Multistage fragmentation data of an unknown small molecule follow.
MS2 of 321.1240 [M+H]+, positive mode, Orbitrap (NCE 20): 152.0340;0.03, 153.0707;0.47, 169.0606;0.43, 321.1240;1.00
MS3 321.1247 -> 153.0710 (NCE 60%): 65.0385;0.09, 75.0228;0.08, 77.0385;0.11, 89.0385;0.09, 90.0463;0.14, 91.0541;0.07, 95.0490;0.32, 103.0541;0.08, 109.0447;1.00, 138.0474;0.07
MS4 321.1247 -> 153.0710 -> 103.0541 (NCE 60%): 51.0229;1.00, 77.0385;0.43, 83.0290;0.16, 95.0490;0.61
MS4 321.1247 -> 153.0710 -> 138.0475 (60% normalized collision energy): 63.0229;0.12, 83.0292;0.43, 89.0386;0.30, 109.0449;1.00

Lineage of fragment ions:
C16H18FN2O4+ -(C7H8N2O3)-> C9H10FO+ -(CH3FO)-> C8H7+
C16H18FN2O4+ -(C7H8N2O3)-> C9H10FO+ -(CH3)-> C8H7FO+
What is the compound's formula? C16H17FN2O4. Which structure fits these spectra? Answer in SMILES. COc1ccc(C(C)NC(=O)c2c[nH]c(=O)cc2OC)cc1F.
